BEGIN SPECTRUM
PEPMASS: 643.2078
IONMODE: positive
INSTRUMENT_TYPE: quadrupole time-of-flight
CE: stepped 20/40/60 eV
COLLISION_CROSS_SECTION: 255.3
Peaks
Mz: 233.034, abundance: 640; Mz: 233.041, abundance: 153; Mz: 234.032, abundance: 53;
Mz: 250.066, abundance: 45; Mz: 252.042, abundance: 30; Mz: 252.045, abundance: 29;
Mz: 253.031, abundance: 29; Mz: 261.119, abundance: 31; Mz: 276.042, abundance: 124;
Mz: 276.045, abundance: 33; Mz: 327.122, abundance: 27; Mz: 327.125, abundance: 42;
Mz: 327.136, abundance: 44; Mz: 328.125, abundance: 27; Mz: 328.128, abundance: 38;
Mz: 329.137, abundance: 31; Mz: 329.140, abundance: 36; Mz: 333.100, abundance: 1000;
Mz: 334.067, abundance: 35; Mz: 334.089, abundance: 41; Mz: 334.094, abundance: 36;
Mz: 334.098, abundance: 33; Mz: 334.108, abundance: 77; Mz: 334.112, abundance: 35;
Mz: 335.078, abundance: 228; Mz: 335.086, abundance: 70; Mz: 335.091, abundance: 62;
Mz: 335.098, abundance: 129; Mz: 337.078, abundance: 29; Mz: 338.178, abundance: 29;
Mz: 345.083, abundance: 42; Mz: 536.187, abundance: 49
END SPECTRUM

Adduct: [2M+Na]+
Neutral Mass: 310.1100
Formula: C13H18N4O3S
Groups: amide, imide, urea, thioether, pyrimidine
Smiles: C=CCNC(=O)NC(=O)CSc1nc(O)cc(CCC)n1
Name: 1-{2-[(4-hydroxy-6-propylpyrimidin-2-yl)sulfanyl]acetyl}-3-(prop-2-en-1-yl)urea
